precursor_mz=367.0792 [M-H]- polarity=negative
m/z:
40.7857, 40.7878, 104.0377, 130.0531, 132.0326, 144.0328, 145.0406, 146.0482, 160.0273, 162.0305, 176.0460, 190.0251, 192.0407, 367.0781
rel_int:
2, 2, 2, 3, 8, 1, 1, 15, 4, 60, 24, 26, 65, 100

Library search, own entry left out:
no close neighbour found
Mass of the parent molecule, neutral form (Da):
368.0869
Formula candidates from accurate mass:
C11H18ClF5N4S (+1.1 ppm), C16H12N6O5 (-1.2 ppm), C15H20Cl2F2N2O2 (-1.4 ppm), C19H16F4OS (+1.8 ppm); 79 CHNOPSFCl formulas within 5 ppm
What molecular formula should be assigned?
C16H12N6O5
Class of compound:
Organoheterocyclic compounds / Benzimidazoles
Output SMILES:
O=[N+]([O-])c1ccc2nc(COCc3nc4ccc([N+](=O)[O-])cc4[nH]3)[nH]c2c1
MS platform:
Orbitrap ID-X
Collision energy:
stepped or merged NCE 20/30/60
